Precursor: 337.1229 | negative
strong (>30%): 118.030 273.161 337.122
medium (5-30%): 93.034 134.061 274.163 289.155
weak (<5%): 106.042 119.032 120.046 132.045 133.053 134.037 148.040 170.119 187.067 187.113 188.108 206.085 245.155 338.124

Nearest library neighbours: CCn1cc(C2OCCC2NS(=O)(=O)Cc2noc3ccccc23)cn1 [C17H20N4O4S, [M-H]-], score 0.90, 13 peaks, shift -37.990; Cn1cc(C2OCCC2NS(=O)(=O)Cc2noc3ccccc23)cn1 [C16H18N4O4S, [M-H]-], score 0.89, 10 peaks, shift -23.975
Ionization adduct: [M-H]-
Deduce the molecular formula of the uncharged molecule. C16H22N2O4S
List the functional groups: sulfonamide, benzene ring
Output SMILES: CC1(C)CC(NS(=O)(=O)Cc2noc3ccccc23)C(C)(C)O1
So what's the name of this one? 1-(1,2-benzoxazol-3-yl)-N-(2,2,5,5-tetramethyloxolan-3-yl)methanesulfonamide
Instrument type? Bruker timsTOF Pro 2
Collision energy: stepped 20/40/60 eV
CCS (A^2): 188.2
